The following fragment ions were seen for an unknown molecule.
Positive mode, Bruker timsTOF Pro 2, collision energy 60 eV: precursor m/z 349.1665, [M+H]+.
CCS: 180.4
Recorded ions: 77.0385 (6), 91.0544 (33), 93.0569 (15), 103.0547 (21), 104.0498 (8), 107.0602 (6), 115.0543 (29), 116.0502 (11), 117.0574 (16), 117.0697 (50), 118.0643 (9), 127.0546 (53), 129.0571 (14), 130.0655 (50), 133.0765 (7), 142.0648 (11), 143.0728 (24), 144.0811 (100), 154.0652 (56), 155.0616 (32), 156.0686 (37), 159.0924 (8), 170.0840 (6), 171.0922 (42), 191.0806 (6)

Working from [M+H]+: M = 349.1665 - 1.0073 = 348.1592 Da.
Taking C20H20N4O2 from the 64 candidates at 10 ppm (+1.7 ppm error, RDBE 13).
Main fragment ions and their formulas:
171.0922 C11H11N2+, loss of C9H10N2O2
156.0686 C10H8N2+, loss of C10H13N2O2
154.0652 C11H8N+, loss of C9H13N3O2
130.0655 C9H8N+, loss of C11H13N3O2
91.0544 C7H7+, loss of C13H14N4O2
The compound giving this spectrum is 3-[4-({[5-(3-methylphenyl)-1H-pyrazol-4-yl]methyl}amino)phenyl]-1,3-oxazolidin-2-one, C20H20N4O2, SMILES c1cc(N2CCOC2=O)ccc1NCc1cn[nH]c1-c1cccc(C)c1.
